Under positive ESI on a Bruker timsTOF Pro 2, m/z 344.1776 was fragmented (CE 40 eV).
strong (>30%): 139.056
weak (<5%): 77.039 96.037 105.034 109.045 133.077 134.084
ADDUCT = [M+H]+
FORMULA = C19H22FN3O2
PRECURSOR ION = C19H23FN3O2+
SMILES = CCNC(=O)N1CCc2ccc(NCc3ccc(OC)c(F)c3)cc21
